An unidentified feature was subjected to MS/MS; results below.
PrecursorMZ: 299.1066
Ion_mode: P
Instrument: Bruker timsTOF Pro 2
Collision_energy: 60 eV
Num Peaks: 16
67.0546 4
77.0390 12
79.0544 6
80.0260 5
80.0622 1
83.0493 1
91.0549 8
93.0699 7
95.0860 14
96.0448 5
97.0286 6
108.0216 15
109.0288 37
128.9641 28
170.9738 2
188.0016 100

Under [M+H]+, neutral M equals 299.1066 - 1.0073 = 298.0993 Da.
Mass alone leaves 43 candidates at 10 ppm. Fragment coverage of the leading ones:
C12H16FN4O2P -0.6 ppm, 89%
C13H16ClFN4O -1.2 ppm, 89%
C13H18N2O4S +2.0 ppm, 100%
C16H15ClN4 +2.7 ppm, 88%
In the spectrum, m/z 128.9641 is attributed to C4HO3S+ from C13H18N2O4S, which C12H16FN4O2P cannot reproduce.
Highest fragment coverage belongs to C13H18N2O4S, which deviates by +2.0 ppm and has RDBE 6.
Top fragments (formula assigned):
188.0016 C6H6NO4S+, loss of C7H13N
128.9641 C4HO3S+, loss of C9H18N2O
109.0288 C6H5O2+, loss of C7H14N2O2S
108.0216 C6H4O2+, loss of C7H15N2O2S
95.0860 C7H11+, loss of C6H8N2O4S
91.0549 C7H7+, loss of C6H12N2O4S
77.0390 C6H5+, loss of C7H14N2O4S
Rough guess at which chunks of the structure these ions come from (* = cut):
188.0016 *C(=O)c1cc(S(N)(=O)=O)oc1C
109.0288 *C(=O)c1cc(*)oc1C
108.0216 *C(=O)c1cc(*)oc1C
95.0860 *CC1CC=CCC1
Identified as Cc1oc(S(N)(=O)=O)cc1C(=O)NCC1CC=CCC1 (molecular formula C13H18N2O4S).
